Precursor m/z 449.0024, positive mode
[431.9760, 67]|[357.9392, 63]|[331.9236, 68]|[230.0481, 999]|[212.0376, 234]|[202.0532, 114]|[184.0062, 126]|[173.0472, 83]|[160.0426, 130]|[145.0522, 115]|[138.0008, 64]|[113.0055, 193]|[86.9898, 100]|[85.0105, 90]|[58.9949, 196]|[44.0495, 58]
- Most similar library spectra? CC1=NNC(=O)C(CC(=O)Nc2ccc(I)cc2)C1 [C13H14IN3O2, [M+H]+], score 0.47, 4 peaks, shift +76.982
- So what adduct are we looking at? [M+H]+
- What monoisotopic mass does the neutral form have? 447.9954
- Chemical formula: C15H17IN2O4S
- What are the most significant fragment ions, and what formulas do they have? 230.0481 C9H12NO4S+; 212.0376 C9H10NO3S+; 202.0532 C8H12NO3S+; 184.0062 C7H6NO3S+; 160.0426 C6H10NO2S+; 145.0522 C9H7NO+; 113.0055 C5H5OS+; 58.9949 C2H3S+
- Molecular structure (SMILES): CCOC(=O)C(N)CSC1CC(=O)N(c2ccc(I)cc2)C1=O
- Which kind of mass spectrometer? Orbitrap ID-X
- Collision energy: NCE 20/30/60 merged
